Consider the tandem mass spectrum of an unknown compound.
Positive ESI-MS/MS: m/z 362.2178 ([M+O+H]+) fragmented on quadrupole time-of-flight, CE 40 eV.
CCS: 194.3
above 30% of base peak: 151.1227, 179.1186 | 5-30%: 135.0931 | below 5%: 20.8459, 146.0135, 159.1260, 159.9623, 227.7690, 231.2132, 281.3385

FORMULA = C18H27N5O2
SMILES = CCc1nn(C)c(CC)c1CC(=O)NC1CCOC1c1cnn(C)c1
